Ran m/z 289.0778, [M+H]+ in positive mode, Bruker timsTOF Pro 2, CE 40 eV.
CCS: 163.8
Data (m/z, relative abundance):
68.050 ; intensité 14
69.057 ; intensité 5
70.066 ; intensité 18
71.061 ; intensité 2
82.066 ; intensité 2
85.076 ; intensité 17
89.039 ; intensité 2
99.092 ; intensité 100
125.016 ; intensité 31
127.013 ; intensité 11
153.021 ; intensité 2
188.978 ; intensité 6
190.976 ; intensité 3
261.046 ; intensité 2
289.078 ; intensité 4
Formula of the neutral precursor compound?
C12H17ClN2O2S
Assigned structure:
Cc1cc(Cl)ccc1S(=O)(=O)N1CCCNCC1
